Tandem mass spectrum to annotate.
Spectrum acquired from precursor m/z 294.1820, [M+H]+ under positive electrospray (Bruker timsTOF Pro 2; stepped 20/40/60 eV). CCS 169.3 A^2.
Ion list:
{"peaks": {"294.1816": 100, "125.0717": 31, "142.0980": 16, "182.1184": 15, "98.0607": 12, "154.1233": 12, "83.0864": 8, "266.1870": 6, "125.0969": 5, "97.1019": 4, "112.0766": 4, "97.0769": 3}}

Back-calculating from [M+H]+, 294.1820 - 1.0073 yields a neutral mass of 293.1747 Da.
Formula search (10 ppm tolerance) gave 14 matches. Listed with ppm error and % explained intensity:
C8H23N9OS +0.3 ppm, 100%
C15H23N3O3 +2.7 ppm, 100%
C9H24N7O2P +6.2 ppm, 100%
C8H20FN9O2 +7.9 ppm, 100%
C10H21F2N7O -9.7 ppm, 95%
Equal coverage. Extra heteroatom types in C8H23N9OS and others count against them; C15H23N3O3 stands (+2.7 ppm, RDBE 6).
Main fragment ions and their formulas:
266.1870 C14H24N3O2+, loss of carbon monoxide (CO)
182.1184 C10H16NO2+, loss of C5H8N2O
154.1233 C9H16NO+, loss of C6H8N2O2
142.0980 C6H12N3O+, loss of C9H12O2
125.0717 C6H9N2O+, loss of C9H15NO2
98.0607 C5H8NO+, loss of C10H16N2O2
83.0864 C6H11+, loss of C9H13N3O3
Give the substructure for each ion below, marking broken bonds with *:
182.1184 *CN1C(=O)CC(C)(CC(C)C)C1=O
142.0980 *N(*)Cc1noc(C(C)C)n1
125.0717 *Cc1noc(C(C)C)n1
83.0864 *C(*)(C)CC(C)C
Spectrum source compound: CC(C)CC1(C)CC(=O)N(Cc2noc(C(C)C)n2)C1=O, C15H23N3O3.
